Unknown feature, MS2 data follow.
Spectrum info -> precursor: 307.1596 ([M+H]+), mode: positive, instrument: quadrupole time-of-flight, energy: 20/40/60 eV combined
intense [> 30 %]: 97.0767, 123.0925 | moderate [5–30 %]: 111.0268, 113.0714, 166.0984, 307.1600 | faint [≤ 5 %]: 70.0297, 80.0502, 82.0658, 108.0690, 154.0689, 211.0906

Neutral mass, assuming [M+H]+: 307.1596 - 1.0073 = 306.1523 Da.
Formula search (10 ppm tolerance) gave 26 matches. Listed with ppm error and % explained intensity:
C15H22N4OS +2.9 ppm, 100%
C12H20F2N4O3 +6.5 ppm, 100%
C8H19FN10S +7.9 ppm, 100%
Peak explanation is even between C15H22N4OS and C12H20F2N4O3. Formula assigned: C15H22N4OS (+2.9 ppm, RDBE 7).
Key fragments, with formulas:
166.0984 C8H12N3O+, loss of C7H11NS
123.0925 C7H11N2+, loss of C8H12N2OS
113.0714 C5H9N2O+, loss of C10H14N2S
111.0268 C6H7S+, loss of C9H16N4O
97.0767 C5H9N2+, loss of C10H14N2OS
Structure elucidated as C(=O)(NC(C)c1cnn(C)c1C)N(C)Cc1ccc(C)s1; its formula is C15H22N4OS.
